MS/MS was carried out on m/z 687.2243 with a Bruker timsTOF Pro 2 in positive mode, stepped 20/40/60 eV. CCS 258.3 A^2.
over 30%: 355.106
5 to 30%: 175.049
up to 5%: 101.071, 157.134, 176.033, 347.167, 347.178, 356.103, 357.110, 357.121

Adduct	[2M+Na]+
Formula	C17H17FN2O4
Smiles	CC(CC(=O)O)(NC(=O)c1cc(C2CC2)on1)c1cccc(F)c1
Name	3-[(5-cyclopropyl-1,2-oxazol-3-yl)formamido]-3-(3-fluorophenyl)butanoic acid
